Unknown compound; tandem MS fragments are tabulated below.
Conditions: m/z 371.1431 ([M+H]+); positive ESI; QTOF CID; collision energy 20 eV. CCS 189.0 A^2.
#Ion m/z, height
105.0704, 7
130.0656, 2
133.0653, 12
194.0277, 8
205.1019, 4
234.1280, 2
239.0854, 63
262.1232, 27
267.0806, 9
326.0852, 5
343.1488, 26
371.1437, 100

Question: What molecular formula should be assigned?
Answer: C20H22N2O3S
Question: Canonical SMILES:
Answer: CN(C)S(=O)(=O)c1cccc2c1CCN(C(=O)C1Cc3ccccc31)C2
Question: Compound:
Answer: 2-{bicyclo[4.2.0]octa-1,3,5-triene-7-carbonyl}-N,N-dimethyl-1,2,3,4-tetrahydroisoquinoline-5-sulfonamide
